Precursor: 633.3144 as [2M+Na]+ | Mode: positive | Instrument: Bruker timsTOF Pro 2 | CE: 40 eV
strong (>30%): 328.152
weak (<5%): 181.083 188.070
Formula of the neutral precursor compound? C17H23NO4
Major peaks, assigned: 328.152 C17H23NNaO4+
Structure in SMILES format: N(C(=O)CCC1CCC(C)O1)C(Cc1ccccc1)C(=O)O
